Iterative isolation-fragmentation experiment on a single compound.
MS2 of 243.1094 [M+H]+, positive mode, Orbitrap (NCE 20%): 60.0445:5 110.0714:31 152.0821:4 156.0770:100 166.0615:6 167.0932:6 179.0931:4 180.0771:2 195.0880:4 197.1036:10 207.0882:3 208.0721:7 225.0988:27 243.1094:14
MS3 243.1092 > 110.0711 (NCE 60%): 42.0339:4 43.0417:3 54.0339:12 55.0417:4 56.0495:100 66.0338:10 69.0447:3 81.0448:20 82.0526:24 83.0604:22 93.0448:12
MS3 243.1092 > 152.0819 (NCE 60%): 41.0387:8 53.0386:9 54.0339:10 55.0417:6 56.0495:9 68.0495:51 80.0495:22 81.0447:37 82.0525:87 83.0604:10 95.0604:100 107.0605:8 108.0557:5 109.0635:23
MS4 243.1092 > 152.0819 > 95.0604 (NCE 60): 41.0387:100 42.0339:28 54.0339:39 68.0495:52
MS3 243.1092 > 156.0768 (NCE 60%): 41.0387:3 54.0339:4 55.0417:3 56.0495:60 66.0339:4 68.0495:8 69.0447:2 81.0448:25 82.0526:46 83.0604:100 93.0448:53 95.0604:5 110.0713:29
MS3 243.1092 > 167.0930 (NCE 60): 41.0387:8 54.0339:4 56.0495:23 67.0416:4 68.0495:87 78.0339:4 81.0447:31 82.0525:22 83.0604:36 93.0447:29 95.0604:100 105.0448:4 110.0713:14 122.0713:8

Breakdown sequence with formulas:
C9H15N4O4+ -(C4H7NO4)-> C5H8N3+
C9H15N4O4+ -(C2H5NO3)-> C7H10N3O+ -(C2H3NO)-> C5H7N2+
C9H15N4O4+ -(C3H5NO2)-> C6H10N3O2+
C9H15N4O4+ -(C2H4O3)-> C7H11N4O+
formula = C9H14N4O4
class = Carboxylic acids and derivatives / Amino acids, peptides, and analogues
smiles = C(=O)(O)C(Cc1cnc[nH]1)NC(=O)C(N)CO
name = Ser-His
